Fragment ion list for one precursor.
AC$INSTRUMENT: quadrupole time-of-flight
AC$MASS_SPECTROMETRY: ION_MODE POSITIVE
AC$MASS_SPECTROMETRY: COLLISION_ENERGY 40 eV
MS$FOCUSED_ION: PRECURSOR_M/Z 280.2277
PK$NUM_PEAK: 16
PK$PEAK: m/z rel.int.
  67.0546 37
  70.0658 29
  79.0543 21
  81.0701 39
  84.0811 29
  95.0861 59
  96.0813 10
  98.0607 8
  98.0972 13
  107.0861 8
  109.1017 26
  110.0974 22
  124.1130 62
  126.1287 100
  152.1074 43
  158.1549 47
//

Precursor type [M+H-H2O]+; M(neutral) = 280.2277 + 17.0033 = 297.2310 Da.
Candidate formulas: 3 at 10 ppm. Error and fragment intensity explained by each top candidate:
C17H31NO3 +2.0 ppm, 100%
C10H28FN7O2 +7.2 ppm, 39%
C17H31NO3 accounts for the largest share of fragment intensity and is selected (+2.0 ppm, RDBE 3).
Formulas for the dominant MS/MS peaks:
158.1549 C9H20NO+, loss of C8H10O
152.1074 C9H14NO+, loss of C8H16O
126.1287 C8H16N+, loss of C9H14O2
124.1130 C8H14N+, loss of C9H16O2
95.0861 C7H11+, loss of C10H19NO2
84.0811 C5H10N+, loss of C12H20O2
81.0701 C6H9+, loss of C11H21NO2
70.0658 C4H8N+, loss of C13H22O2
67.0546 C5H7+, loss of C12H23NO2
Which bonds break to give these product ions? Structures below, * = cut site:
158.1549 *N1CCCCC(CCOC)C1
126.1287 *CCC1CCCCN(*)C1
124.1130 *CCC1CCCCN(*)C1
95.0861 *CC1(*)CCCCC1
What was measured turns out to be C1CCN(C(=O)CC2(O)CCCCC2)CC(CCOC)C1, i.e. C17H31NO3.
